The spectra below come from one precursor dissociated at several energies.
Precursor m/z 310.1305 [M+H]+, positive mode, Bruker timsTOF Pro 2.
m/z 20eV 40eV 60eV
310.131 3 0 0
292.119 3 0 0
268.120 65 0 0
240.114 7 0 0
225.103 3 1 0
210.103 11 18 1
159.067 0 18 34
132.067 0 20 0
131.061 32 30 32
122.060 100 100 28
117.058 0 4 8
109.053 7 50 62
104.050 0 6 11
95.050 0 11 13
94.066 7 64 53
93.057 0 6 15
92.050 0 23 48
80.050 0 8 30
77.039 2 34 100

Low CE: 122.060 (C7H8NO+) most intense. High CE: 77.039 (C6H5+) most intense.
FORMULA: C16H15N5O2
SMILES: CC(=O)Nc1ccccc1OCc1nnnn1-c1ccccc1
NAME: N-{2-[(1-phenyl-1H-1,2,3,4-tetrazol-5-yl)methoxy]phenyl}acetamide
